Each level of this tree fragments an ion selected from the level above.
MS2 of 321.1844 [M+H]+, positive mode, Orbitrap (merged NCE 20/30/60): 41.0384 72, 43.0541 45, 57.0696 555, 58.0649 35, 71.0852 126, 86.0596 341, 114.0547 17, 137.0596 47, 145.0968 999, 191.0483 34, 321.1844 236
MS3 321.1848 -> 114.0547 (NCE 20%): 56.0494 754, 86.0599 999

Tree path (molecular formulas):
C14H29N2O4S+ -(C9H21NO2S)-> C5H8NO2+
{"formula": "C14H28N2O4S", "smiles": "CC(C)C(CS(=O)(=O)N1CCOC(C(=O)NC)C1)C(C)C", "name": "N-methyl-4-[3-methyl-2-(propan-2-yl)butanesulfonyl]morpholine-2-carboxamide"}
